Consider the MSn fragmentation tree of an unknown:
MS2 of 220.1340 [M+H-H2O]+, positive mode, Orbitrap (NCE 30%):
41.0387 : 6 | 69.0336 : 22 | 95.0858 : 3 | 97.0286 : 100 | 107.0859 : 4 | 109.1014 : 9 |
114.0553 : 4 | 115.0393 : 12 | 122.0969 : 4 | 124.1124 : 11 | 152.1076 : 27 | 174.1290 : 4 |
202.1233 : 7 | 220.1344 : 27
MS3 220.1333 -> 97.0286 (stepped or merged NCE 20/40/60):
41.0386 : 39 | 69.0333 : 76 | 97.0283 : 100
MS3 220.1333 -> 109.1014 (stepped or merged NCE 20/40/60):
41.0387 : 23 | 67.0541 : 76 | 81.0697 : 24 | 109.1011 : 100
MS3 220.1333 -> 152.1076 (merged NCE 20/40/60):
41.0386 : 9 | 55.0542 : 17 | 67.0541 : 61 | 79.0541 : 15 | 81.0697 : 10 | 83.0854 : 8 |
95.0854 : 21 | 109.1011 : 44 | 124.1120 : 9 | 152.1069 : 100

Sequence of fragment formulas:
C13H18NO2+ -(C8H13N)-> C5H5O2+
C13H18NO2+ -(C5H5NO2)-> C8H13+
C13H18NO2+ -(C4H4O)-> C9H14NO+
Molecular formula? C13H19NO3. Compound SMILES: O=C(O)C1(C(=O)N2CC3CCCCC3C2)CC1.
